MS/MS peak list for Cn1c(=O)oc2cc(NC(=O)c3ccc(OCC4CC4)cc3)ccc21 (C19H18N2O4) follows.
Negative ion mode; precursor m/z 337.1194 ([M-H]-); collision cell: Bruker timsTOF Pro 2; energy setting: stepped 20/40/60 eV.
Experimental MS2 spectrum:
30-100%:
281.058 [C15H9N2O4-]; 337.120 [C19H17N2O4-]
5-30%:
92.027 [C6H4O-]; 175.015 [C8H3N2O3-]; 238.039 [C13H6N2O3-]; 253.062 [C14H9N2O3-]; 266.034 [C14H6N2O4-]; 322.097 [C18H14N2O4-]
Collision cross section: 192.1
